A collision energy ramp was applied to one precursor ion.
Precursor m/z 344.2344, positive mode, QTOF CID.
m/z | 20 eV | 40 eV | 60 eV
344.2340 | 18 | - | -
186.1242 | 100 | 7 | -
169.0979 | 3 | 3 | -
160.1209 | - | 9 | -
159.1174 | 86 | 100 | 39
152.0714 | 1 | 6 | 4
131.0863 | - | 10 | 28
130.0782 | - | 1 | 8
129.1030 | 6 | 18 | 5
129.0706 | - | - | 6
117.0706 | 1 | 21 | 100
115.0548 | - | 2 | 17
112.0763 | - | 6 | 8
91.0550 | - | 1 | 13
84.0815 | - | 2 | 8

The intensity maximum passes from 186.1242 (C8H16N3O2+) at low energy to 117.0706 (C9H9+) at high energy.
Q: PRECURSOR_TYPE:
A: [M+H]+
Q: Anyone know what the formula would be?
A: C20H29N3O2
Q: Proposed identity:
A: 1-(2-{[1-(5,6,7,8-tetrahydronaphthalen-2-yl)ethyl]amino}acetyl)piperidine-3-carboxamide
Q: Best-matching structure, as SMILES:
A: CC(NCC(=O)N1CCCC(C(N)=O)C1)c1ccc2c(c1)CCCC2
